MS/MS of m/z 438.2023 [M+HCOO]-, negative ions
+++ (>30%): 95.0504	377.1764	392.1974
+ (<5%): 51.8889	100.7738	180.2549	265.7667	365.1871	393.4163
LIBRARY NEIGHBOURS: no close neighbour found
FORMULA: C23H27N3O3
FRAGMENTS: 392.1974 C23H26N3O3-, 365.1871 C22H25N2O3-, 95.0504 C6H7O-
NEUTRAL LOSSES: CH2O2 (formic acid from the adduct) to 392.1974
SMILES: c1c(C)oc(C)c1C(=O)NC1CCN(C(=O)c2cn(CC)c3ccccc23)CC1
NAME: N-[1-(1-ethyl-1H-indole-3-carbonyl)piperidin-4-yl]-2,5-dimethylfuran-3-carboxamide
INSTRUMENT: Bruker timsTOF Pro 2
COLLISION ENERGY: 40 eV
CCS: 215.8
